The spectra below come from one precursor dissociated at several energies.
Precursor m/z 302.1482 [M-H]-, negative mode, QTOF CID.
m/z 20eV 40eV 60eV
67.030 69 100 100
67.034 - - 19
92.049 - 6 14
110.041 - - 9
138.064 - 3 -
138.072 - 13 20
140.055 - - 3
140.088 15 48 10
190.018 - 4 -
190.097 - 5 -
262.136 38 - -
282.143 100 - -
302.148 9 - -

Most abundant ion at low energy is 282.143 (C14H18F2N3O-); at high energy it is 67.030 (C3H3N2-).
{"formula": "C14H20F3N3O", "name": "3-(1H-pyrazol-1-yl)-N-[(1S,2S)-2-(2,2,2-trifluoroethyl)cyclohexyl]propanamide", "smiles": "O=C(CCn1cccn1)NC1CCCCC1CC(F)(F)F"}
